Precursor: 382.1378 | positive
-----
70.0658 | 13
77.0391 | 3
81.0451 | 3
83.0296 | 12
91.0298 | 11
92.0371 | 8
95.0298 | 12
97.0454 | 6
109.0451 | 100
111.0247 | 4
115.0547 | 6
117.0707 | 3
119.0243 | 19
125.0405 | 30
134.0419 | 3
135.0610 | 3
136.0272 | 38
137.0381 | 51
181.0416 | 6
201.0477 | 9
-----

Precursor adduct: [M+H]+. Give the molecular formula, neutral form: C18H18F3N3O3. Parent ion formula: C18H19F3N3O3+. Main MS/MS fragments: 136.0272 C6H4N2O2+, 119.0243 C6H3N2O+, 109.0451 C7H6F+. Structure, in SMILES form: O=C(Nc1cccnc1OCC(F)F)N1CCC(Oc2cccc(F)c2)C1. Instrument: Bruker timsTOF Pro 2. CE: 60 eV. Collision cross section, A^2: 187.3.
